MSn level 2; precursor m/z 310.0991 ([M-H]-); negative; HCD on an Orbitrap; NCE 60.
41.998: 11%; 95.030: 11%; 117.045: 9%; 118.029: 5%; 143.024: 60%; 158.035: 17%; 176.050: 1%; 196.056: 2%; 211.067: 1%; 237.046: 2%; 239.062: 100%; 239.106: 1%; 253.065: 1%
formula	C17H14FN3O2
smiles	CCc1nnc(-c2ccc(NC(=O)c3ccc(F)cc3)cc2)o1
